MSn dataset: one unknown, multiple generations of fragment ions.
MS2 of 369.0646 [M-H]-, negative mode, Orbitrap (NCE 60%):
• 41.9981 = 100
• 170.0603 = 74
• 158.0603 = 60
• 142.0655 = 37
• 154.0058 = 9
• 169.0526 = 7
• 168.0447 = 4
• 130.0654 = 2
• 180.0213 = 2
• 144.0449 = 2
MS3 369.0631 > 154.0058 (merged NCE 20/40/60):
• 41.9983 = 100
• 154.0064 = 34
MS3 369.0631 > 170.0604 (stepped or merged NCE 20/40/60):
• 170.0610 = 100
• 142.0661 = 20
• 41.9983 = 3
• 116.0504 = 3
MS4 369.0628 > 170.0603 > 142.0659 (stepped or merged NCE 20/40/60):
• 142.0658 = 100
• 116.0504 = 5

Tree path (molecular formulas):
C19H14ClN2O4- -(C12H9NO3)-> C7H5ClNO-
C19H14ClN2O4- -(C8H6ClNO3)-> C11H8NO- -(CO)-> C10H8N-
{"formula": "C19H15ClN2O4", "class": "Benzoic acids and derivatives", "name": "rebamipide", "smiles": "O=C(NC(Cc1cc(=O)[nH]c2ccccc12)C(=O)O)c1ccc(Cl)cc1"}
